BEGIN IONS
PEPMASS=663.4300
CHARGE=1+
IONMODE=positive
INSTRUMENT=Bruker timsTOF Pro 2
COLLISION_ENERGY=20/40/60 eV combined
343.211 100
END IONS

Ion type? [2M+Na]+. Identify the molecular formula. C17H28N4O2.
